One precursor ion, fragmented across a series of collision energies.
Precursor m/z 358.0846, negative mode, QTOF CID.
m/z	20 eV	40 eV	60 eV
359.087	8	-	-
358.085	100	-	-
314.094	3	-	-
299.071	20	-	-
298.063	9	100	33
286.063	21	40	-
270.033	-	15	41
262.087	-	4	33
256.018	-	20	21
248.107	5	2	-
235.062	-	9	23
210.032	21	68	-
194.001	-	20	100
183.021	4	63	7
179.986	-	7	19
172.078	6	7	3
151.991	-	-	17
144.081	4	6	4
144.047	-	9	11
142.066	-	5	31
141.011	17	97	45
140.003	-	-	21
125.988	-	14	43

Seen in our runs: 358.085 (C19H17ClNO4-) tops the low-energy scan, 194.001 (C9H5ClNO2-) tops the high-energy scan.
Which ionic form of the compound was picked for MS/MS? [M-H]-. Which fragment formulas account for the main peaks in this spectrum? 299.071 C17H14ClNO2-; 298.063 C17H13ClNO2-; 286.063 C16H13ClNO2-; 270.033 C15H9ClNO2-; 262.087 C17H12NO2-; 256.018 C14H7ClNO2-; 210.032 C10H9ClNO2-; 194.001 C9H5ClNO2-. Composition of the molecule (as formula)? C19H18ClNO4. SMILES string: c1(C(=O)N2C(C(=O)O)CCC2c2ccccc2)ccc(Cl)c(OC)c1.
